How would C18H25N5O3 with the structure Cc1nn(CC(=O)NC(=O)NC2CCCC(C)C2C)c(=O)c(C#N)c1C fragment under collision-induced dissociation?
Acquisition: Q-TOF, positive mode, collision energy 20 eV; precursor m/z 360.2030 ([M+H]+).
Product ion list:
m/z 162.0669: 19 C8H8N3O+
m/z 190.0622: 100 C9H8N3O2+
m/z 207.0884: 22 C9H11N4O2+
m/z 233.0681: 11 C10H9N4O3+
m/z 250.0946: 6 C10H12N5O3+
CCS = 260.2
